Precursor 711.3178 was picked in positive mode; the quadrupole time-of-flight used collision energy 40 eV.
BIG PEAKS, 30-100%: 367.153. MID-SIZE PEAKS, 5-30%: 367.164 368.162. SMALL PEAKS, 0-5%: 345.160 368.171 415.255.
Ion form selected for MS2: [2M+Na]+. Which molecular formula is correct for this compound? C18H21FN4O2.
